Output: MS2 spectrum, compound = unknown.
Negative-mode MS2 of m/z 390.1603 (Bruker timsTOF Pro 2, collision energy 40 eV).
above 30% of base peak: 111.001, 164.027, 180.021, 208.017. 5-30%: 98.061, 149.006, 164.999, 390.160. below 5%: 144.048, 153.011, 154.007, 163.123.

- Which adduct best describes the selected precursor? [M-H]-
- What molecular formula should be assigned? C20H26ClN3O3
- What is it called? 4-chloro-N-(1-oxo-1-{2-oxo-[1,4'-bipiperidin]-1'-yl}propan-2-yl)benzamide
- Putative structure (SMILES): CC(NC(=O)c1ccc(Cl)cc1)C(=O)N1CCC(N2CCCCC2=O)CC1
